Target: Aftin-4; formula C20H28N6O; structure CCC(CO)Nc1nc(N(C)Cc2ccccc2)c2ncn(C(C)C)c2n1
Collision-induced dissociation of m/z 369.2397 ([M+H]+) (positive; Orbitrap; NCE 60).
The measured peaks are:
**DOMINANT [>30%]** 91.0544 [C7H7+],164.0810,205.1202 [C9H13N6+],247.1673 [C12H19N6+]
**INTERMEDIATE [5-30%]** 135.0543,136.0621 [C5H6N5+],163.0731,178.1093 [C8H12N5+],206.1281,219.1360 [C10H15N6+],245.1518 [C12H17N6+],255.1360 [C13H15N6+]
**MINOR [<5%]** 177.0889,188.0936 [C9H10N5+],191.1044,207.0996
